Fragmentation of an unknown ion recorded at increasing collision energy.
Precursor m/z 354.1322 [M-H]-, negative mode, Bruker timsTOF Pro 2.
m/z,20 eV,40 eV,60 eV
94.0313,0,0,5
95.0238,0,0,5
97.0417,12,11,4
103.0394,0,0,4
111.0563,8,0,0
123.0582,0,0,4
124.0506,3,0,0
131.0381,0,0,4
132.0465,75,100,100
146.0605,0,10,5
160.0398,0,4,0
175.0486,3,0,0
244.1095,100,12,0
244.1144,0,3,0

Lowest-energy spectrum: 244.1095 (C13H14N3O2-) on top. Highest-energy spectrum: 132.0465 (C8H6NO-) on top.
fragments	244.1095 C13H14N3O2-; 132.0465 C8H6NO-
formula	C16H17N7O3
smiles	c12cc(C(=O)N3CCN(C(=O)Cn4cnnn4)CC3)oc1ccc(C)n2
